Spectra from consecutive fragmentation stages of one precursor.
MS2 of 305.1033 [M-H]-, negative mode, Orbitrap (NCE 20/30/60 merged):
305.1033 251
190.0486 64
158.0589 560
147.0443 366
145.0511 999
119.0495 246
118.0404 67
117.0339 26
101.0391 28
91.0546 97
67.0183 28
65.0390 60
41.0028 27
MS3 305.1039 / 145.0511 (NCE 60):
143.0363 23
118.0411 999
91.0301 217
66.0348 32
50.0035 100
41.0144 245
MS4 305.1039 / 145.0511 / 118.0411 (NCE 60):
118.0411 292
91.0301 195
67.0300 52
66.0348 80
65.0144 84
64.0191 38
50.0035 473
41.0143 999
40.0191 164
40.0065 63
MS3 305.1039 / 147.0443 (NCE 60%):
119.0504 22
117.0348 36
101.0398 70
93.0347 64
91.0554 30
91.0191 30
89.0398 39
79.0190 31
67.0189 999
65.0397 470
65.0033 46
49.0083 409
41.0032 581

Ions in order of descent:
C17H13N4O2-, minus C10H8O2 gives C7H5N4-, minus CHN gives C6H4N3-
C17H13N4O2-, minus C8H6N4 gives C9H7O2-
- What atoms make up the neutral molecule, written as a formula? C17H14N4O2
- What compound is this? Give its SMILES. c1coc(C(CNc2ncnc3cnccc23)c2ccco2)c1
- Name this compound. N-[2,2-Bis(furan-2-yl)ethyl]pyrido[3,4-d]pyrimidin-4-amine
